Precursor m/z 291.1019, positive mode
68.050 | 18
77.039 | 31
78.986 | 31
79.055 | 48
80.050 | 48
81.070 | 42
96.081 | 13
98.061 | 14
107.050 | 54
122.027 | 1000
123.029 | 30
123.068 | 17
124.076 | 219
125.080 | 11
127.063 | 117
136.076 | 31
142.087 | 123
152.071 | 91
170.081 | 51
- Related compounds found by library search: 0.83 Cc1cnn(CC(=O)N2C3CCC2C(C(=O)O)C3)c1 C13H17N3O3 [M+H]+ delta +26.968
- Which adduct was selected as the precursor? [M+H]+
- So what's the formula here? C11H18N2O5S
- Report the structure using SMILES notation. CN(CC(=O)N1C2CCC1C(C(=O)O)C2)S(C)(=O)=O
- Which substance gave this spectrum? 7-[2-(N-methylmethanesulfonamido)acetyl]-7-azabicyclo[2.2.1]heptane-2-carboxylic acid
- Which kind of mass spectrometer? Bruker timsTOF Pro 2
- Energy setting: 40 eV
- CCS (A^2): 160.0
